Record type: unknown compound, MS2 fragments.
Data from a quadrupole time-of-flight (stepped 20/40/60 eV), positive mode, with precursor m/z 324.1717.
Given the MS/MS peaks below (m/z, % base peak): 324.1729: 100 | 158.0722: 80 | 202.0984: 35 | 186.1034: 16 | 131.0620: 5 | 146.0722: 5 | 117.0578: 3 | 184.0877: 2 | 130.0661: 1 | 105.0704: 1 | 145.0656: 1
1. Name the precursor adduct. [M+H]+
2. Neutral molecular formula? C19H21N3O2
3. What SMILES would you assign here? CCc1cccc(OCC(O)Cn2nccc2-c2cccnc2)c1
4. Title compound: 1-(3-ethylphenoxy)-3-[5-(pyridin-3-yl)-1H-pyrazol-1-yl]propan-2-ol
